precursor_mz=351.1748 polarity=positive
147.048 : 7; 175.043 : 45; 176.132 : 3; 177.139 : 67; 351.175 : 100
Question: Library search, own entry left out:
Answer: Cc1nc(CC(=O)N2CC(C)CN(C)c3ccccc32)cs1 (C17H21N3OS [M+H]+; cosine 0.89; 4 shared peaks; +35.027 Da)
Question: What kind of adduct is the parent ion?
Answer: [M+H]+
Question: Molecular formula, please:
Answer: C18H26N2O3S
Question: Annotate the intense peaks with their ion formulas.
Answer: 177.139 C11H17N2+, 176.132 C11H16N2+, 175.043 C7H11O3S+, 147.048 C6H11O2S+
Question: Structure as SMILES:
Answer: CC(C)C1CN(C(=O)CC2CCCS(=O)(=O)C2)c2ccccc2N1
Question: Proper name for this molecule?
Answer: 3-{2-oxo-2-[3-(propan-2-yl)-1,2,3,4-tetrahydroquinoxalin-1-yl]ethyl}-1lambda6-thiane-1,1-dione
Question: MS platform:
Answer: Bruker timsTOF Pro 2
Question: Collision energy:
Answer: 20 eV
Question: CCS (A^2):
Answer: 177.6
